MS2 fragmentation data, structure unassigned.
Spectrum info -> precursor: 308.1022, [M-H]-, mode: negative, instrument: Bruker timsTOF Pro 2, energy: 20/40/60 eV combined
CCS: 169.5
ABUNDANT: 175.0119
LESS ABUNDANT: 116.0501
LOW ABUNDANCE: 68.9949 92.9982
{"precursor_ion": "C15H13F3N3O-", "fragments": "116.0501 C8H6N-", "formula": "C15H14F3N3O", "smiles": "CC1Cc2ccccc2N1C(=O)Cn1ccc(C(F)(F)F)n1"}
